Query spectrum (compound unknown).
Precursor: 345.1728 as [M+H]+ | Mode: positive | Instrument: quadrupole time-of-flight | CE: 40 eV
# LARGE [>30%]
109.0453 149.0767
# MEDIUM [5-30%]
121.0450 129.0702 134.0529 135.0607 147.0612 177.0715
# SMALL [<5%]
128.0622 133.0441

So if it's [M+H]+, the molecule itself is 345.1728 - 1.0073 = 344.1655 Da.
Formula: C18H21FN4O2, +1.9 ppm, RDBE 10 (one of 56 candidates at 10 ppm).
Peak-by-peak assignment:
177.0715 C11H10FO+, loss of C7H12N4O
149.0767 C10H10F+, loss of C8H12N4O2
147.0612 C10H8F+, loss of C8H14N4O2
135.0607 C9H8F+, loss of C9H14N4O2
134.0529 C9H7F+, loss of C9H15N4O2
129.0702 C10H9+, loss of C8H13FN4O2
109.0453 C7H6F+, loss of C11H16N4O2; fluorobenzyl
Output: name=5-(1-{1-[(2-fluorophenyl)methyl]cyclopropanecarbonyl}piperidin-3-yl)-2,3-dihydro-1H-1,2,4-triazol-3-one; formula=C18H21FN4O2; smiles=O=C(N1CCCC(c2nc(=O)[nH][nH]2)C1)C1(Cc2ccccc2F)CC1
